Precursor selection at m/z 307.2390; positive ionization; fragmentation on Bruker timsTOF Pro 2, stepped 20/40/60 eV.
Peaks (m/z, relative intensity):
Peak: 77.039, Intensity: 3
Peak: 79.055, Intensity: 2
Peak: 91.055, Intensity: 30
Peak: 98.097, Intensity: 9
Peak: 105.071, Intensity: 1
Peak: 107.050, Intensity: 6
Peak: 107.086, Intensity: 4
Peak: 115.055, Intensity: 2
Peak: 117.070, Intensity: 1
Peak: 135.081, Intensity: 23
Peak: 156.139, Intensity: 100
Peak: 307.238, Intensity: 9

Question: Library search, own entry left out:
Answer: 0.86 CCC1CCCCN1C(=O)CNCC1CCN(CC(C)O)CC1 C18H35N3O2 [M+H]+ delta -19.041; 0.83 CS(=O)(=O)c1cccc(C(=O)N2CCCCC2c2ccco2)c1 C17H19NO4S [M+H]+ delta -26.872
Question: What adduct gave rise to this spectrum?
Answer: [M+H]+
Question: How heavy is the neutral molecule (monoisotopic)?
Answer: 306.2307
Question: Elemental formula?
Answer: C18H30N2O2
Question: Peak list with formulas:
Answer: 156.139 C9H18NO+, 135.081 C9H11O+, 91.055 C7H7+
Question: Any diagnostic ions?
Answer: 91.055 = benzyl/tropylium; 77.039 = phenyl
Question: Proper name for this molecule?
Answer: 1-[4-({[(2-ethoxyphenyl)methyl]amino}methyl)piperidin-1-yl]propan-2-ol
Question: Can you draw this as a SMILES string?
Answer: CCOc1ccccc1CNCC1CCN(CC(C)O)CC1
